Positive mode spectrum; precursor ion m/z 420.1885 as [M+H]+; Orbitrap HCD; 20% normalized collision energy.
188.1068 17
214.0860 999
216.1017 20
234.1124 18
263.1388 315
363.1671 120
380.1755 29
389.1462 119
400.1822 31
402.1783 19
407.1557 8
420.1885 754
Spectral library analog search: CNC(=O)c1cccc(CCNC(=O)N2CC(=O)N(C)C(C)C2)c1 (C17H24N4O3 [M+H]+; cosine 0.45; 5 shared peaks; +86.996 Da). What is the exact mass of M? 419.1821. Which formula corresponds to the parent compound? C22H24F3N3O2. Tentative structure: CNC(=O)N1CCCC(c2cccc(C(=O)NCc3ccc(C(F)(F)F)cc3)c2)C1. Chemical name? N-METHYL-3-[3-({[4-(TRIFLUOROMETHYL)PHENYL]METHYL}CARBAMOYL)PHENYL]PIPERIDINE-1-CARBOXAMIDE.
